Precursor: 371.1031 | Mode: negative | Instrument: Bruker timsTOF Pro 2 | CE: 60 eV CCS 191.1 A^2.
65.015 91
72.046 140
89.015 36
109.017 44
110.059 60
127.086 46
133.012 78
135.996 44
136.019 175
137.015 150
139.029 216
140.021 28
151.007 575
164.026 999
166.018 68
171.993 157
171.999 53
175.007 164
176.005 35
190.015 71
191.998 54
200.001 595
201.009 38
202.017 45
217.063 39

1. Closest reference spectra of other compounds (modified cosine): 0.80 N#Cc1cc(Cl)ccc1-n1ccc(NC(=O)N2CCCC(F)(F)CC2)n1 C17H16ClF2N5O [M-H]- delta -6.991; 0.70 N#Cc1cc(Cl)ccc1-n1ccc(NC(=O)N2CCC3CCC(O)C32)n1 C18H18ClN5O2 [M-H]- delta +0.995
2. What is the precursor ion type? [M-H]-
3. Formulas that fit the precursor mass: C10H16F4N8OS (0.0 ppm), C17H17ClN6O2 (+0.6 ppm), C17H22ClFN2O2S (+7.9 ppm); 127 CHNOPSFCl formulas within 10 ppm
4. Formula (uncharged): C17H17ClN6O2
5. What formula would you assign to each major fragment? 200.001 C10H3ClN3-, 175.007 C9H4ClN2-, 139.029 C9H3N2-
6. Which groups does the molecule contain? amide, nitrile, urea, benzene ring, pyrazole, aryl chloride
7. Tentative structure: CN(C(=O)Nc1ccn(-c2ccc(Cl)cc2C#N)n1)C1CC(C(N)=O)C1
